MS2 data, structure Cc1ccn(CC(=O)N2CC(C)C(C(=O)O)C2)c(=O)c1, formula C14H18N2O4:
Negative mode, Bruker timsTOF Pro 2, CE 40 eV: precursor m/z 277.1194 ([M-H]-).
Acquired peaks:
92.0514 (34); 108.0457 (50); 122.0630 (38); 128.0716 (100)
